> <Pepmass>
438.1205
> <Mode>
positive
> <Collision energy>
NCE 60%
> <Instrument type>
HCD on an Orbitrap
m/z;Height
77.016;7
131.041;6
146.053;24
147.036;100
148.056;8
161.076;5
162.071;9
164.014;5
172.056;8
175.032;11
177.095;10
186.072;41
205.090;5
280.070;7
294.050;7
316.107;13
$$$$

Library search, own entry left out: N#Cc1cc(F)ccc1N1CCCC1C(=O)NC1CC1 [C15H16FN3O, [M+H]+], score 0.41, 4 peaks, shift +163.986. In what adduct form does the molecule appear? [M+H]+. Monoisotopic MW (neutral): 437.1133. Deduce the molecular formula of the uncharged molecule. C19H18F3N5O2S. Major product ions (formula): 316.107 C17H13F3N3+; 186.072 C12H9FN+; 172.056 C11H7FN+; 162.071 C10H9FN+; 146.053 C5H6F2N3+. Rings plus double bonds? 12. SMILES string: CC1OCC2(c3cc(NC(=O)c4cnc(C(F)F)cn4)ccc3F)N=C(N)SCC12. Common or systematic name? Elenbecestat.
